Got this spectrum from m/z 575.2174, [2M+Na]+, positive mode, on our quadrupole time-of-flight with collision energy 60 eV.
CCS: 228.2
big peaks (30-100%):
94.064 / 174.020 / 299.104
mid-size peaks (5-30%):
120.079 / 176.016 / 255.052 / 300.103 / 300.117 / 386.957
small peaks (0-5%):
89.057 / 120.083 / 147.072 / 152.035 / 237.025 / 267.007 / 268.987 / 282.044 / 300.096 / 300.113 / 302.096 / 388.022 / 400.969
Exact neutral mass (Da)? 276.1144
Provide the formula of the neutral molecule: C11H20N2O4S
Which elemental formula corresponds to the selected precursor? C22H40N4NaO8S2+
What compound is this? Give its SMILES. CC(C)N(CC(=O)O)S(=O)(=O)N1CC2CCC1C2
